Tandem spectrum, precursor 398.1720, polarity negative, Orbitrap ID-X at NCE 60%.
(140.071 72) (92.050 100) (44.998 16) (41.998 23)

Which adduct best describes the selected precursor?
[M+HCOO]-
Monoisotopic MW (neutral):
353.1739
Which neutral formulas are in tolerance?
C20H23N3O3 (-0.4 ppm), C16H27F3NO2P (+1.8 ppm), C14H24N7O2P (+2.5 ppm); 22 CHNOPSFCl formulas within 5 ppm
Top-ranked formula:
C20H23N3O3
Assigned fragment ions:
92.050 C6H6N-; 44.998 CHO2-; 41.998 CNO-
Sum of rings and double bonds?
11
What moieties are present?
urea, carbamate, benzene ring
Putative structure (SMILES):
c1cccc(NC(=O)NC2CCCC(OC(=O)Nc3ccccc3)C2)c1
